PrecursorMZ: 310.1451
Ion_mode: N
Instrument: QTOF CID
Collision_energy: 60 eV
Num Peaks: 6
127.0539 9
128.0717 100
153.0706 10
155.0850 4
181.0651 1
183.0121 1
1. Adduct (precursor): [M-H]-
2. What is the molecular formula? C19H21NO3
3. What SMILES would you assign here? O=C(CCc1ccc2ccccc2c1)N1CCCC(C(=O)O)C1
4. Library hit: 1-[3-(naphthalen-2-yl)propanoyl]piperidine-3-carboxylic acid
